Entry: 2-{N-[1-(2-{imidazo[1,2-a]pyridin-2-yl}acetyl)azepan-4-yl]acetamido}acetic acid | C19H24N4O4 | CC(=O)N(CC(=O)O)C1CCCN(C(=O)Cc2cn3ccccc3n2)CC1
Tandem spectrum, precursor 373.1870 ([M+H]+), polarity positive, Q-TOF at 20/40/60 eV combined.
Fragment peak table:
Dominant (>30%): m/z 131.061,159.056,373.188
Intermediate (5-30%): m/z 98.097,105.045,256.145,285.171
Minor (<5%): m/z 78.034,215.139,331.177
